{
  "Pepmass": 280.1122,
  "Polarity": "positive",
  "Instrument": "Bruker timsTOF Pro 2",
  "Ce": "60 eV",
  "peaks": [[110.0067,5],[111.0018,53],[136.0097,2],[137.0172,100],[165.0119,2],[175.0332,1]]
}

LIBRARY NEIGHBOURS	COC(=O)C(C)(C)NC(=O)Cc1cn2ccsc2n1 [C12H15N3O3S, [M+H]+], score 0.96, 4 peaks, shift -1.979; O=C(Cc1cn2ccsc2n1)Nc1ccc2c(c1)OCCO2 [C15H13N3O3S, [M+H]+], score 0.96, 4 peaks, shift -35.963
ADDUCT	[M+H]+
CANDIDATE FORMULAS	C10H18FN3O3S (-1.3 ppm), C13H17N3O2S (+2.8 ppm), C15H15F2NO2 (-7.7 ppm); 24 CHNOPSFCl formulas within 10 ppm
FORMULA	C13H17N3O2S
FRAGMENTS	137.0172 C6H5N2S+
SMILES	CC1(C)COCCN1C(=O)Cc1cn2ccsc2n1
NAME	1-(3,3-dimethylmorpholin-4-yl)-2-{imidazo[2,1-b][1,3]thiazol-6-yl}ethan-1-one
